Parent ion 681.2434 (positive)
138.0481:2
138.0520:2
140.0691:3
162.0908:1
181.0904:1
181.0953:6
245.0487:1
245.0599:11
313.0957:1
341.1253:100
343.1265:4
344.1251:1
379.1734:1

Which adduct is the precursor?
[2M+H]+
What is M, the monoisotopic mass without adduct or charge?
340.1181
Predicted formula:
C12H19F3N4O2S
The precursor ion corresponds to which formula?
C24H39F6N8O4S2+
Main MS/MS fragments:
341.1253 C12H20F3N4O2S+
What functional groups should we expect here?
tertiary amine; sulfonamide; imidazole; trifluoromethyl
Annotation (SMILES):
C1CCN(CC(F)(F)F)CCN1S(=O)(=O)c1cn(C)c(C)n1
MS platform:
Bruker timsTOF Pro 2
Collision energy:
stepped 20/40/60 eV
CCS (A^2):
237.2
